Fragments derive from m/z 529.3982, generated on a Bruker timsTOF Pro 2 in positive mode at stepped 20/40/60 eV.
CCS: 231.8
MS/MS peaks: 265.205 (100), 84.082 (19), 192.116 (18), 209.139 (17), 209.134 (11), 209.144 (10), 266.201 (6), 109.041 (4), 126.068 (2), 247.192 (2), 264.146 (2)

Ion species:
[2M+H]+
Neutral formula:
C14H24N4O
What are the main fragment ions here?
265.205 C14H25N4O+; 209.139 C10H17N4O+; 109.041 C5H5N2O+; 84.082 C5H10N+
Does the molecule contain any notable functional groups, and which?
amide, primary amine, piperidine, pyrazole
Top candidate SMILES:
Cc1cc(C(=O)N2CCCC(N)C2)nn1C(C)(C)C
